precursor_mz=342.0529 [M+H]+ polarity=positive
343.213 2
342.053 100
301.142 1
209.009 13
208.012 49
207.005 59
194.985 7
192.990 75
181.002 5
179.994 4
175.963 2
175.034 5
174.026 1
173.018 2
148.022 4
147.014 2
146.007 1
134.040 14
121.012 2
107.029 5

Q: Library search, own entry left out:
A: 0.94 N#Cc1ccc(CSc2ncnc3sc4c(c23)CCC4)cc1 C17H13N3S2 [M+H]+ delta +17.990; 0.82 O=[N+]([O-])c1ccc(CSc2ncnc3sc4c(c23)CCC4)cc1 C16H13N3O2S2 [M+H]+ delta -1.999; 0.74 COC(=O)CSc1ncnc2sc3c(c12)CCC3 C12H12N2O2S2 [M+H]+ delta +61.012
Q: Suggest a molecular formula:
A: C17H12FN3S2
Q: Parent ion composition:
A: C17H13FN3S2+
Q: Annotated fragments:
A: 208.012 C9H8N2S2+, 207.005 C9H7N2S2+, 192.990 C8H5N2S2+, 175.034 C9H7N2S+, 134.040 C8H5FN+
Q: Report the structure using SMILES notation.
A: N#Cc1ccc(F)c(CSc2ncnc3sc4c(c23)CCC4)c1
Q: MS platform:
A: Bruker timsTOF Pro 2
Q: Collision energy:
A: stepped 20/40/60 eV
Q: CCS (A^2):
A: 182.2
